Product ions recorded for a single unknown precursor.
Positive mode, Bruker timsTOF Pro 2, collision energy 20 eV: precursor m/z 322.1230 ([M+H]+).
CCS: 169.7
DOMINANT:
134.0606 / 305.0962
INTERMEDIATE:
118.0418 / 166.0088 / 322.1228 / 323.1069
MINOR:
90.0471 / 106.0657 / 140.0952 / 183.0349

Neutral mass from [M+H]+: 322.1230 - 1.0073 = 321.1157 Da.
Mass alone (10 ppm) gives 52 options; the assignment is C15H19N3O3S, error +3.1 ppm, RDBE 8.
Explained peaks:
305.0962 C15H17N2O3S+, loss of ammonia (H3N)
140.0952 C7H12N2O+, loss of C8H8NO2S
134.0606 C8H8NO+, loss of C7H12N2O2S
Explained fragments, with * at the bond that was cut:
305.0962 *C(=O)c1cccc(CS(=O)Cc2nc(C(C)(C)C)no2)c1
140.0952 *Cc1nc(C(C)(C)C)no1
134.0606 *Cc1cccc(C(N)=O)c1
Compound: CC(C)(C)c1noc(CS(=O)Cc2cccc(C(N)=O)c2)n1; Formula: C15H19N3O3S
